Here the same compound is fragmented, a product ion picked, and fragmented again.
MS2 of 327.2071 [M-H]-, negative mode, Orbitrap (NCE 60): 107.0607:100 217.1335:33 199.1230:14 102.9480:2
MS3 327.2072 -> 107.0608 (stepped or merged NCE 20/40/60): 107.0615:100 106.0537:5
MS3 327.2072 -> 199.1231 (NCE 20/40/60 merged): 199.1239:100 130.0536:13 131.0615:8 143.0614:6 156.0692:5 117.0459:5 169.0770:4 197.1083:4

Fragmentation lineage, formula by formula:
C20H27N2O2- -(C14H20O2)-> C6H7N2-
C20H27N2O2- -(C7H12O2)-> C13H15N2-
Formula	C20H28N2O2
Smiles	O=C(Nc1ccccc1NC(=O)C1CCCCC1)C1CCCCC1
